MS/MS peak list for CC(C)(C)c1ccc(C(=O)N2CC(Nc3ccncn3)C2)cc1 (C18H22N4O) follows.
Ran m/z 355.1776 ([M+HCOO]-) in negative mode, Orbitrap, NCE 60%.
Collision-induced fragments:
- 41.9979(0.154) [CNO-]
- 44.9976(0.617)
- 93.0450(0.088)
- 94.0403(1.000)
- 120.0559(0.262)
- 175.1116(0.080)
- 176.1069(0.115)
- 202.1225(0.213)
